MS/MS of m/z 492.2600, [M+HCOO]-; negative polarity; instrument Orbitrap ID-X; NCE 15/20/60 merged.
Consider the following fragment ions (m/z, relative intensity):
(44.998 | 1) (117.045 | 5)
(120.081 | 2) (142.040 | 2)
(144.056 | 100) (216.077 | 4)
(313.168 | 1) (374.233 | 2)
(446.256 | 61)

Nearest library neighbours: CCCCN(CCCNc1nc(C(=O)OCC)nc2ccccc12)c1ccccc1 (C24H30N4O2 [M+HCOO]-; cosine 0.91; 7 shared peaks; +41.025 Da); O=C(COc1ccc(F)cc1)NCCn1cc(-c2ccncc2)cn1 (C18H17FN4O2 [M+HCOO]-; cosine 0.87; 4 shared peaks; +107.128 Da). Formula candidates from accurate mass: C15H35F2N7O6 (+0.2 ppm), C25H37NO6 (-0.7 ppm), C26H33N5O2 (-3.6 ppm); 36 CHNOPSFCl formulas within 5 ppm. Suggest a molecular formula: C26H33N5O2. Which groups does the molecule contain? ester; tertiary amine; aniline nitrogen; benzene ring; piperazine; pyrimidine. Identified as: ethyl 4-({3-[4-(2,5-dimethylphenyl)piperazin-1-yl]propyl}amino)quinazoline-2-carboxylate. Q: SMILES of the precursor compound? CCOC(=O)c1nc(NCCCN2CCN(c3cc(C)ccc3C)CC2)c2ccccc2n1.
